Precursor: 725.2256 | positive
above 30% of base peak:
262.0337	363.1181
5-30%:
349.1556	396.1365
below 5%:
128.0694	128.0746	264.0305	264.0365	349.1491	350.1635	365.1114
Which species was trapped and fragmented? [2M+H]+. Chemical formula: C18H19FN2O3S. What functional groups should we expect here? amide, benzene ring, morpholine, thiophene, aryl fluoride. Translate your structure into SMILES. Cc1cc(NC(=O)c2cccc(F)c2)sc1C(=O)N1CCOC(C)C1. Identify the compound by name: 3-fluoro-N-[4-methyl-5-(2-methylmorpholine-4-carbonyl)thiophen-2-yl]benzamide. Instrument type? Bruker timsTOF Pro 2. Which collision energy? 40 eV. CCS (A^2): 264.1.
